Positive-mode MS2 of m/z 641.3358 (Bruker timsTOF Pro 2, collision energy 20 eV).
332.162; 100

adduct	[2M+Na]+
formula	C20H23NO2
